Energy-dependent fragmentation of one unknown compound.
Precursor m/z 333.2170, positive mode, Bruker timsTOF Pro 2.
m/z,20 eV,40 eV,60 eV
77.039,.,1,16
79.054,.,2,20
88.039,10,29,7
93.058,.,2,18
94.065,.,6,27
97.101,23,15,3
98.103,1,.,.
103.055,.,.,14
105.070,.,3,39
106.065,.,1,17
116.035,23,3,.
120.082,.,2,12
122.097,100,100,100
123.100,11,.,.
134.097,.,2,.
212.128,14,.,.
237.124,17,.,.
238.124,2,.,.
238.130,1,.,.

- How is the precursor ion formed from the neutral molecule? [M+H]+
- Product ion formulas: 237.124 C12H17N2O3+; 212.128 C11H18NO3+; 122.097 C8H12N+; 120.082 C8H10N+; 116.035 C4H6NO3+; 106.065 C7H8N+; 105.070 C8H9+; 103.055 C8H7+
- What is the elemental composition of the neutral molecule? C19H28N2O3
- Please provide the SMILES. CCc1ccccc1NC(=O)CNC(=O)COC1CCCCC1C
